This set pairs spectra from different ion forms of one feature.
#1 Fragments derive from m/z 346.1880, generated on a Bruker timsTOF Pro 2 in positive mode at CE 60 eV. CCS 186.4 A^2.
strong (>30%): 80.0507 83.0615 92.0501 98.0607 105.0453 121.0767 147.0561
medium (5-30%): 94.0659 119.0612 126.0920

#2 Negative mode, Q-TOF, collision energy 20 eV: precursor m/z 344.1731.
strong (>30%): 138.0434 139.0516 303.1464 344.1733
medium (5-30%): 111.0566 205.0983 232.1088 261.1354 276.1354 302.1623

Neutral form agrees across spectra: 345.1807 from 346.1880 as [M+H]+, 345.1804 from 344.1731 as [M-H]-.
1. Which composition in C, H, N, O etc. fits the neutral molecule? C17H23N5O3
2. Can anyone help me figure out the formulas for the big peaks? from the [M-H]- precursor, 303.1464 C15H19N4O3-, 302.1623 C15H20N5O2-, 232.1088 C12H14N3O2-, 205.0983 C11H13N2O2-, 139.0516 C6H7N2O2-
3. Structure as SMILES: CCN1C(=O)CCC(C(=O)Nc2c(C)noc2C)C1c1ccnn1C
